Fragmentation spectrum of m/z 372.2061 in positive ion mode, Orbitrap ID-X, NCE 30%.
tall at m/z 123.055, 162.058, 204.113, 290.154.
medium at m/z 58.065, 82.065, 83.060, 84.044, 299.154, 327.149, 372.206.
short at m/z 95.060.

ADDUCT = [M+H]+
CANDIDATE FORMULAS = C16H29N5O3S (-0.8 ppm), C11H30ClN9OS (+1.5 ppm), C17H35Cl2NO3 (-1.6 ppm), C17H22FN9 (+1.6 ppm), C9H23F6N9 (+2.1 ppm); 23 CHNOPSFCl formulas within 5 ppm
FORMULA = C16H29N5O3S
FRAGMENTS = 290.154 C12H24N3O3S+; 204.113 C11H14N3O+; 162.058 C6H12NO2S+
SMILES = CCN(C1CCN(C(=O)C(c2cncn2C)N(C)C)CC1)S(C)(=O)=O
